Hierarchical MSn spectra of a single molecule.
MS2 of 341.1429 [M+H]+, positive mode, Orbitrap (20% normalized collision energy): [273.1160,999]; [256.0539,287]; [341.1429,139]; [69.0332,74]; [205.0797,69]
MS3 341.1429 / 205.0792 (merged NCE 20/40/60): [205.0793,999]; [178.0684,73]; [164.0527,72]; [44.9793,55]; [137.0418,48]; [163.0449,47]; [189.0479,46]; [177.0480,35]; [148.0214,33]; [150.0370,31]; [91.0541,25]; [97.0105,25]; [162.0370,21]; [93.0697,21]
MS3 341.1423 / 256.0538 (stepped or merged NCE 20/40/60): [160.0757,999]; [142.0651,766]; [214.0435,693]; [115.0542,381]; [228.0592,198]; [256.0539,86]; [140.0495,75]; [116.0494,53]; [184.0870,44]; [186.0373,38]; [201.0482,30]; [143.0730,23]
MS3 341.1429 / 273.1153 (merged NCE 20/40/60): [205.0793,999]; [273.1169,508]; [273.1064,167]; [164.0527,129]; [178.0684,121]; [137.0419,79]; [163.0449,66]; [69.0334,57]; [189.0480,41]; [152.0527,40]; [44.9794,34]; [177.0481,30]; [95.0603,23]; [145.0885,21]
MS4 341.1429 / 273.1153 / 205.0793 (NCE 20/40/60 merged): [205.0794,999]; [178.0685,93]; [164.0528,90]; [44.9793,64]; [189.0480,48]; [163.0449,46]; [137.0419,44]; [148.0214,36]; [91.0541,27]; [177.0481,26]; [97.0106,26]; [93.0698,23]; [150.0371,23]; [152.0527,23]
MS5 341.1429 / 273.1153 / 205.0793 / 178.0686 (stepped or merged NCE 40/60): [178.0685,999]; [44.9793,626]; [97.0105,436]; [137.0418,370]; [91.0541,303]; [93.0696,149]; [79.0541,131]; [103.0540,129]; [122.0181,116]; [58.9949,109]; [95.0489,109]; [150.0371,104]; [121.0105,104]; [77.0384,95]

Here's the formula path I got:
C18H21N4OS+, minus C7H8N2O gives C11H13N2S+
C18H21N4OS+, minus C4H4O gives C14H17N4S+, minus C3H4N2 gives C11H13N2S+, minus CHN gives C10H12NS+
Which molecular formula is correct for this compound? C18H20N4OS
Translate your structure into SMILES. Cc1cc(C)c2nc(N(CCn3cccn3)C(=O)C3CC3)sc2c1
